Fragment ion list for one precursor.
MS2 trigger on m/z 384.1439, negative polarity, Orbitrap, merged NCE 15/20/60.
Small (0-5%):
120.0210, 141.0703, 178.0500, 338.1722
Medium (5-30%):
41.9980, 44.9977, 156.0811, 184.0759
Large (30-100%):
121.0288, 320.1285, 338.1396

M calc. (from [M+HCOO]-): 384.1439 - 44.9982 = 339.1457 Da
Candidate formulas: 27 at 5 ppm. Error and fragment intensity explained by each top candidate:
C18H20F3NO2 +3.2 ppm, 53%
C18H23F2NOS -3.4 ppm, 53%
C20H21NO4 -4.0 ppm, 99%
C11H23FN5O4P -4.3 ppm, 95%
C12H23ClFN5O3 -4.9 ppm, 77%
Best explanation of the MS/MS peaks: C20H21NO4 (-4.0 ppm, RDBE 11).
My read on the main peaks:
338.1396 C20H20NO4-, loss of formic acid from the adduct (CH2O2)
320.1285 C20H18NO3-, loss of CH4O3
184.0759 C12H10NO-, loss of C9H12O5
156.0811 C11H10N-, loss of C10H12O6
121.0288 C7H5O2-, loss of C14H17NO4
44.9977 CHO2-, loss of C20H21NO4
41.9980 CNO-, loss of C20H22O5; cyanate
Which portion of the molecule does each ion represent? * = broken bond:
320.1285 *C1(CNC(=O)c2ccc(C(=O)OC)cc2)CCc2ccccc2C1
184.0759 *C(=O)NCC1(*)CCc2ccccc2C1
156.0811 *NCC1(*)CCc2ccccc2C1
121.0288 *OC(=O)c1ccc(*)cc1
What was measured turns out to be COC(=O)c1ccc(C(=O)NCC2(O)CCc3ccccc3C2)cc1, i.e. C20H21NO4.
